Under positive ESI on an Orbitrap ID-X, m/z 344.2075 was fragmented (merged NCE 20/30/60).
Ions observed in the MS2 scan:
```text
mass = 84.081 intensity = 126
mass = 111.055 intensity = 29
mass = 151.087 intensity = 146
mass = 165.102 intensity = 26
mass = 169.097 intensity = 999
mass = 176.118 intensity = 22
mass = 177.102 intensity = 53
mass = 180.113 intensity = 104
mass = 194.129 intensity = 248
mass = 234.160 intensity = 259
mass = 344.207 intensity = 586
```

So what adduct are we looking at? [M+H]+. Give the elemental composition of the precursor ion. C18H26N5O2+. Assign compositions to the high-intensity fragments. 234.160 C13H20N3O+; 194.129 C10H16N3O+; 151.087 C8H11N2O+. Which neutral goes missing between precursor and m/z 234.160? C5H6N2O. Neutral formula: C18H25N5O2. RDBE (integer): 9. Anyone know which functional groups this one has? amide, pyrrolidine, pyrazole. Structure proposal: Cc1ccc(OCC2CCN(C(=O)c3cc(C(C)(C)C)[nH]n3)C2)nn1.
